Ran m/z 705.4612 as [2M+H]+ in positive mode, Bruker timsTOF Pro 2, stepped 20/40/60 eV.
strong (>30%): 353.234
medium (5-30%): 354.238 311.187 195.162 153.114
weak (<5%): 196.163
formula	C21H28N4O
fragments	353.234 C21H29N4O+, 195.162 C10H19N4+, 153.114 C7H13N4+
smiles	CC(C)n1cnnc1C1CCN(C(=O)CC2CCc3ccccc32)CC1
